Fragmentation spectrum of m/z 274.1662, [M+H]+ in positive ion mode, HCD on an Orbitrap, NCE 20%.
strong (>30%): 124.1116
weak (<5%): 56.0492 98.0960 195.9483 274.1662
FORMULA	C14H19N5O
FRAGMENTS	124.1116 C8H14N+; 56.0492 C3H6N+
SMILES	Cn1ccc(-c2noc(C3CCN3C3CCCC3)n2)n1
